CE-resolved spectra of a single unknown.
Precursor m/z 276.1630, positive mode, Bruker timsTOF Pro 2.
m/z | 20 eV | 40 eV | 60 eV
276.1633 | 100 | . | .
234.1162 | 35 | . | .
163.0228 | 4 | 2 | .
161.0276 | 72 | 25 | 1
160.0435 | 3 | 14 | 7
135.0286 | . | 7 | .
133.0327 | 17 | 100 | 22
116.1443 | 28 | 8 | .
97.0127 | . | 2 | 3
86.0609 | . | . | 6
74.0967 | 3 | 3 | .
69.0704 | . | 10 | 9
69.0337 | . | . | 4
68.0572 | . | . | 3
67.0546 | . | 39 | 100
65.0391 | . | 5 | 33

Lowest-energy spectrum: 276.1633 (C13H26NO3S+) on top. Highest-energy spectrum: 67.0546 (C5H7+) on top.
Precursor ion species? [M+H]+. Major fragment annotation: 234.1162 C10H20NO3S+; 161.0276 C6H9O3S+; 160.0435 C6H10NO2S+; 133.0327 C5H9O2S+; 116.1443 C7H18N+; 69.0704 C5H9+; 67.0546 C5H7+; 65.0391 C5H5+. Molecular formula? C13H25NO3S. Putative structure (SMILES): CC(C)CN(C(=O)C1CCS(=O)(=O)CC1)C(C)C. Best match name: N-(2-methylpropyl)-1,1-dioxo-N-(propan-2-yl)-1lambda6-thiane-4-carboxamide.
